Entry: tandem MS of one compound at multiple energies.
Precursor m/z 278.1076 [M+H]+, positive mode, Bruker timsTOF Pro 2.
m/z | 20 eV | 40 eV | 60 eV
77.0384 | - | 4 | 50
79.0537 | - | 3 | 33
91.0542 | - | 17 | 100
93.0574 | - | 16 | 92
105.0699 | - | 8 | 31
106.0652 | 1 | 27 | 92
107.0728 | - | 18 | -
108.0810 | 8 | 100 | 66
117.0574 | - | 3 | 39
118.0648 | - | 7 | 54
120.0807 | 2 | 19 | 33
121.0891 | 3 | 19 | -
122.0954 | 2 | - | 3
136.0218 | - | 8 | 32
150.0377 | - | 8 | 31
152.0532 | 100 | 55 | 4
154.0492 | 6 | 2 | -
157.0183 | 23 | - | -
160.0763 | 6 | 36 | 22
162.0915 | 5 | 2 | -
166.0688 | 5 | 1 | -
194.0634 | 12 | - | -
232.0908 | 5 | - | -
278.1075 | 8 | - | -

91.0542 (C7H7+) becomes the base peak at high energy, while 152.0532 (C8H10NS+) holds that role at low energy.
Product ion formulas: 194.0634 C10H12NOS+, 160.0763 C10H10NO+, 157.0183 C4H5N4OS+, 152.0532 C8H10NS+, 150.0377 C8H8NS+, 121.0891 C8H11N+, 120.0807 C8H10N+, 118.0648 C8H8N+
Which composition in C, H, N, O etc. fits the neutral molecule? C12H15N5OS
2D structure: Cc1cccc(NC(=O)CSc2nnnn2C)c1C
